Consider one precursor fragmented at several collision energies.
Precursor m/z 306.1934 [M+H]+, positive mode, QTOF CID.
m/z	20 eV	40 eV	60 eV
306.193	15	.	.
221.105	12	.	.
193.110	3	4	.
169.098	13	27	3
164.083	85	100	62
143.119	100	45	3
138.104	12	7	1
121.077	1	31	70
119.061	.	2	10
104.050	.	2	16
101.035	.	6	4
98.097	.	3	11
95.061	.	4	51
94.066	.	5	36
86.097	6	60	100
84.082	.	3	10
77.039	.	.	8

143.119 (C7H15N2O+) rules the low-energy spectrum, and 86.097 (C5H12N+) rules the high-energy one.
Question: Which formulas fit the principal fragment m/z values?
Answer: 221.105 C10H13N4O2+; 169.098 C8H13N2O2+; 164.083 C8H10N3O+; 143.119 C7H15N2O+; 138.104 C7H12N3+; 121.077 C7H9N2+; 119.061 C7H7N2+; 104.050 C7H6N+
Question: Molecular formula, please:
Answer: C15H23N5O2
Question: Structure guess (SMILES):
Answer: O=C(NCC(=O)N1CCCCC1)NC1CCc2[nH]cnc2C1
